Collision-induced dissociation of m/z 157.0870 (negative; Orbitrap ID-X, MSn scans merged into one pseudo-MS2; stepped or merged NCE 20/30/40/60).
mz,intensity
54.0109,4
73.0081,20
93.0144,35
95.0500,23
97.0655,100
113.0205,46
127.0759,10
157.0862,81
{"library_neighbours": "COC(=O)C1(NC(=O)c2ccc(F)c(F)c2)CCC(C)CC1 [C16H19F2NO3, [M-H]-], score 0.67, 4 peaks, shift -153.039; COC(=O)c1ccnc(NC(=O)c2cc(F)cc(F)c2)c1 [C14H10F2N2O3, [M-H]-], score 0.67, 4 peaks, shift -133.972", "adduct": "[M-H]-", "candidate_formulas": "C8H14O3 (-0.1 ppm)", "formula": "C8H14O3", "precursor_ion": "C8H13O3-", "groups": "carboxylic acid", "name": "3-(2-methylpropyl)oxetane-3-carboxylic acid", "smiles": "CC(C)CC1(C(=O)O)COC1"}
